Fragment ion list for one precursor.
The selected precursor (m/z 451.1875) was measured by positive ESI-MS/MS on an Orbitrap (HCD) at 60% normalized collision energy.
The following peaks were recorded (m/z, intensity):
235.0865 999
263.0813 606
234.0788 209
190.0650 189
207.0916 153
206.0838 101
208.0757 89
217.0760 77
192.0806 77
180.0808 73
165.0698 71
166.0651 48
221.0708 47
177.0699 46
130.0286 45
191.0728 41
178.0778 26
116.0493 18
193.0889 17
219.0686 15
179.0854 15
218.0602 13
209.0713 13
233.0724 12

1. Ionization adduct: [M+H]+
2. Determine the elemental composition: C26H22N6O2
3. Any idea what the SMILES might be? N#Cc1cccnc1N1CCN(C(=O)c2cccc(Cc3n[nH]c(=O)c4ccccc34)c2)CC1
